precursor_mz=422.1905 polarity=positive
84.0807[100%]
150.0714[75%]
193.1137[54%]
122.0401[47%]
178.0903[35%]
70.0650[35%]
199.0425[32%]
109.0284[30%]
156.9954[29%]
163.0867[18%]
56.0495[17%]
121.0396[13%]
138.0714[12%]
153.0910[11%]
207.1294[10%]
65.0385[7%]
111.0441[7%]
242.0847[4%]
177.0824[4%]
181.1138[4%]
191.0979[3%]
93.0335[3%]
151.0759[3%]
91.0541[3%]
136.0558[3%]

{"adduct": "[M+H]+", "neutral_mass": "421.1835", "candidate_formulas": "C21H28FN3O3S (-0.8 ppm), C15H28ClN7O5 (-1.9 ppm), C16H32ClN7S2 (-4.0 ppm); 64 CHNOPSFCl formulas within 5 ppm", "formula": "C21H28FN3O3S", "rdbe": "9", "groups": "tertiary amine, aniline nitrogen, sulfonamide, benzene ring, piperazine, aryl fluoride", "smiles": "CCCOc1ccc(S(=O)(=O)NCCN2CCN(c3ccc(F)cc3)CC2)cc1", "instrument": "Orbitrap ID-X", "collision_energy": "NCE 60"}
